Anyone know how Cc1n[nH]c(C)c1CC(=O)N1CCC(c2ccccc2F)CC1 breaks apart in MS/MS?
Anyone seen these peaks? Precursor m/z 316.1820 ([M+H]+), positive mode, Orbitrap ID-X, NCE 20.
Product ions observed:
316.182 ... 999 C18H23FN3O+ / 180.118 ... 117 C11H15FN+ / 98.096 ... 113 C6H12N+ / 166.122 ... 84 / 109.076 ... 59 C6H9N2+ / 69.033 ... 22 C4H5O+ / 156.057 ... 22 / 109.039 ... 22 / 191.098 ... 21
